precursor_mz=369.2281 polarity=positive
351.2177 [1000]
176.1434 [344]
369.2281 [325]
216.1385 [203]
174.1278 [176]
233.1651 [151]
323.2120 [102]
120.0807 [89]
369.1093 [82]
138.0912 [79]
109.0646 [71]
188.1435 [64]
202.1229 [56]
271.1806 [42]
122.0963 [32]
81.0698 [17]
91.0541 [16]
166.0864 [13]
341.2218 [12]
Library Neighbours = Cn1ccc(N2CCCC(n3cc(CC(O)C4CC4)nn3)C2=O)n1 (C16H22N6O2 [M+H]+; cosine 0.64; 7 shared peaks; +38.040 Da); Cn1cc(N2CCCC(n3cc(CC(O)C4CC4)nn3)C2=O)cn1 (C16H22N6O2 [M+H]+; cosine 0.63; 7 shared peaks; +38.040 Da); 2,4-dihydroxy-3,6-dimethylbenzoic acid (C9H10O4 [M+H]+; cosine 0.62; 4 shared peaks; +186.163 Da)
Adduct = [M+H]+
Neutral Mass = 368.2212
Candidate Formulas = C21H28N4O2 (-1.1 ppm), C18H37FO2S2 (-2.9 ppm), C14H33FN6S2 (+4.4 ppm); 20 CHNOPSFCl formulas within 5 ppm
Formula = C21H28N4O2
Fragments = 351.2177 C21H27N4O+; 216.1385 C14H18NO+; 176.1434 C12H18N+; 174.1278 C12H16N+; 120.0807 C8H10N+
Smiles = C1CC(Cc2ccccc2)CCN1C(=O)Cn1cc(CC2(O)CCC2)nn1
Instrument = Orbitrap ID-X
Collision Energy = 20% (normalized)
